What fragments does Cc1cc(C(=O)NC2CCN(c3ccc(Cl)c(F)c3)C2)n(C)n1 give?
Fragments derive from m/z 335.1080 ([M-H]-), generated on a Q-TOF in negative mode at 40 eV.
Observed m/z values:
(95.062,41.7)|(144.001,100.0) C6H4ClFN-|(158.015,6.1)|(158.021,5.8)|(170.017,5.9)|(170.021,19.3)
CCS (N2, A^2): 184.9
